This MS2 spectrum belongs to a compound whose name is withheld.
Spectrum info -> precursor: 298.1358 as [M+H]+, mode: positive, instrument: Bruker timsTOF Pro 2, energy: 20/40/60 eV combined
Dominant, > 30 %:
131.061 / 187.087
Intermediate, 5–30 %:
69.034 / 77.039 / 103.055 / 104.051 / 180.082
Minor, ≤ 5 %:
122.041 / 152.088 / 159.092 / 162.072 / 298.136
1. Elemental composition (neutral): C17H16FN3O
2. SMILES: CC(Cn1ncc2ccccc21)C(=O)Nc1ccccc1F
